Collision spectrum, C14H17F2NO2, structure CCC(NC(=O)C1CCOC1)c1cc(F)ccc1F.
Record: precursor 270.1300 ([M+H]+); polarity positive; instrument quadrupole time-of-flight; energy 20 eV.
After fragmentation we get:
71.0495 5 C4H7O+
99.0446 58 C5H7O2+
116.0711 62 C5H10NO2+
127.0360 100 C7H5F2+
155.0674 75 C9H9F2+
172.0938 5 C9H12F2N+
270.1299 13 C14H18F2NO2+
CCS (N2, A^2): 159.5
